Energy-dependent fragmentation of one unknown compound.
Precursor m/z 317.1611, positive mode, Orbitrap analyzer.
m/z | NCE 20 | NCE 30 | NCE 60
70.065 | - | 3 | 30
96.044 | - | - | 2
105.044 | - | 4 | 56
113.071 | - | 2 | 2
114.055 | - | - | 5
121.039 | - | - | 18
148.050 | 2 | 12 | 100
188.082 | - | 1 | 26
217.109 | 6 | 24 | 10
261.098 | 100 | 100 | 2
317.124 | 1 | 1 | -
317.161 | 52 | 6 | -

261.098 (C12H13N4O3+) rules the low-energy spectrum, and 148.050 (C7H6N3O+) rules the high-energy one.
ADDUCT	[M+H]+
FRAGMENTS	261.098 C12H13N4O3+; 217.109 C11H13N4O+; 188.082 C10H10N3O+; 148.050 C7H6N3O+; 121.039 C6H5N2O+; 105.044 C6H5N2+; 70.065 C4H8N+
FORMULA	C16H20N4O3
SMILES	CC(C)(C)OC(=O)N1CCCC1c1nc(-c2ccncc2)no1
